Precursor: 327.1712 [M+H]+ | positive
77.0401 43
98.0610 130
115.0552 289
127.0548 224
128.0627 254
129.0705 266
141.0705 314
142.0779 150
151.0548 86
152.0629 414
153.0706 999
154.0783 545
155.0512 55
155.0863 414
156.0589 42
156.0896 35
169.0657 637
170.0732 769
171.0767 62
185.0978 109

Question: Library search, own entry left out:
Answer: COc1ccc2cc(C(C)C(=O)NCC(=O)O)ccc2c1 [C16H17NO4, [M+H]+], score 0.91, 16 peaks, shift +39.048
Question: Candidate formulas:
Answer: C14H25F3N2OS (-0.1 ppm), C19H22N2O3 (+2.7 ppm), C9H23FN8O2S (-2.9 ppm), C9H20F6N6 (-4.4 ppm); 40 CHNOPSFCl formulas within 10 ppm
Question: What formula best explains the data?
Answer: C19H22N2O3
Question: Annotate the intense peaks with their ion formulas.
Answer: 170.0732 C12H10O+, 169.0657 C12H9O+, 155.0863 C12H11+, 154.0783 C12H10+, 153.0706 C12H9+
Question: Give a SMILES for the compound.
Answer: COc1ccc2ccccc2c1CCNC(=O)C1CCCC(=O)N1
Question: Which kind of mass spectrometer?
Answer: Bruker timsTOF Pro 2
Question: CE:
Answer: 60 eV
Question: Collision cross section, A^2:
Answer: 169.7
